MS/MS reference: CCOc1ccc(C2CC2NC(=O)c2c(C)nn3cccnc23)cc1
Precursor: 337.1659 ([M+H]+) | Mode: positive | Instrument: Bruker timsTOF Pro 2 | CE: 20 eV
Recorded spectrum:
(133.0654,0.06) (C9H9O+)
(135.0810,0.03) (C9H11O+)
(160.0512,1.00) (C8H6N3O+)
(161.0966,0.14) (C11H13O+)
(337.1663,0.02) (C19H21N4O2+)
